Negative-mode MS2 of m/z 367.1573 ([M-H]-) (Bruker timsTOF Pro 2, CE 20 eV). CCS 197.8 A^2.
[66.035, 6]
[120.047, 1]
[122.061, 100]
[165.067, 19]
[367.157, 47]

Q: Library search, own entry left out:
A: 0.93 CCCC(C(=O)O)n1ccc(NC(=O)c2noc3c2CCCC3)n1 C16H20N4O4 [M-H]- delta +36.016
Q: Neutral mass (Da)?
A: 368.1649
Q: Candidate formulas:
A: C20H21FN4O2 (-0.8 ppm), C14H26ClFN4O4 (+5.2 ppm), C15H27ClF2N4S (+8.9 ppm); 68 CHNOPSFCl formulas within 10 ppm
Q: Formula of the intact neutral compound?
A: C20H21FN4O2
Q: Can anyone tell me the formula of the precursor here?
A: C20H20FN4O2-
Q: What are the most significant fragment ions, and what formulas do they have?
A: 165.067 C8H9N2O2-; 122.061 C7H8NO-; 66.035 C4H4N-
Q: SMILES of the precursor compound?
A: Cc1c(C(C)NC(=O)c2onc3c2CCCC3)cnn1-c1ccc(F)cc1
